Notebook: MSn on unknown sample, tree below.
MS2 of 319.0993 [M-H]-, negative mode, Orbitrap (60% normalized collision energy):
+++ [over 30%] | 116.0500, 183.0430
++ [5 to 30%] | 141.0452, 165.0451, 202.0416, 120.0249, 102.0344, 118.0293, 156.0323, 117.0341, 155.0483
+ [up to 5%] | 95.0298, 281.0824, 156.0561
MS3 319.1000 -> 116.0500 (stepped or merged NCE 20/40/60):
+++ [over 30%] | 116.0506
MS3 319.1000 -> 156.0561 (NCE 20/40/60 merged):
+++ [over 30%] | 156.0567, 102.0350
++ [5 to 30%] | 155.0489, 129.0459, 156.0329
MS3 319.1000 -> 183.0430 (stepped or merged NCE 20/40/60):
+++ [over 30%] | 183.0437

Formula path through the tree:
C18H12FN4O- -(C10H6FN3O)-> C8H6N-
C18H12FN4O- -(C9H6FNO)-> C9H6N3-
C18H12FN4O- -(C8H7FN)-> C10H5N3O-
Q: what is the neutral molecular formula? C18H13FN4O
Structure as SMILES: Cc1c(C#N)cccc1C(=O)Nc1cn[nH]c1-c1ccccc1F
